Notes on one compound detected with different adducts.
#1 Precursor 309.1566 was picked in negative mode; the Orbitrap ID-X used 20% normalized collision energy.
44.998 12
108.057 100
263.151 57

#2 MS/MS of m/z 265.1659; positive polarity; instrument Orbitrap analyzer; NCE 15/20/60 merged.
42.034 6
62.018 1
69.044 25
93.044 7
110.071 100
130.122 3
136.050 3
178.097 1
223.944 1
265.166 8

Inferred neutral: 264.1584 from 309.1566 as [M+HCOO]-, 264.1586 from 265.1659 as [M+H]+
Question: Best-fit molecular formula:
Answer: C13H20N4O2
Question: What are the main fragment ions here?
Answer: from the [M+H]+ precursor, 110.071 C5H8N3+, 93.044 C5H5N2+, 69.044 C3H5N2+, 42.034 C2H4N+
Question: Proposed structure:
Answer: Cc1nccc(NC(=O)NC(C)C2CCOCC2)n1
Question: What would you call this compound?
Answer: 3-(2-methylpyrimidin-4-yl)-1-[1-(oxan-4-yl)ethyl]urea
